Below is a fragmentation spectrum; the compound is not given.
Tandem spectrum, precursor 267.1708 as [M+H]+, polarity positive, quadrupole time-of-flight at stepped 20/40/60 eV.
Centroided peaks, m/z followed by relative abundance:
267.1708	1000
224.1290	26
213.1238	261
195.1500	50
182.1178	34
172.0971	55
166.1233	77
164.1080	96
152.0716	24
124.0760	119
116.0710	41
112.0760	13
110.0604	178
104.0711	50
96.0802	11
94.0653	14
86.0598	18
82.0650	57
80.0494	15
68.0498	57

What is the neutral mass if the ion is [M+H]+? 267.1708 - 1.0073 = 266.1635 Da.
12 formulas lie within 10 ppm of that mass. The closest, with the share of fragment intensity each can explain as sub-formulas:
C14H22N2O3 +1.8 ppm, 99%
C8H23N6O2P +5.7 ppm, 70%
C7H19FN8O2 +7.6 ppm, 70%
Fragment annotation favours C14H22N2O3, with a +1.8 ppm error and RDBE of 5.
Sub-formulas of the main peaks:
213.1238 C10H17N2O3+, loss of C4H6
195.1500 C11H19N2O+, loss of C3H4O2
124.0760 C7H10NO+, loss of C7H13NO2
110.0604 C6H8NO+, loss of C8H15NO2
104.0711 C4H10NO2+, loss of C10H13NO
82.0650 C5H8N+, loss of C9H15NO3
68.0498 C4H6N+, loss of C10H17NO3
Fragment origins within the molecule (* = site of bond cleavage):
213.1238 *OC(C)C(=O)N(C)Cc1c(C)noc1C
110.0604 *Cc1c(C)noc1C
104.0711 *OC(C)C(=O)N(*)C
ID: Cc1noc(C)c1CN(C)C(=O)C(C)OCC1CC1  FORMULA: C14H22N2O3
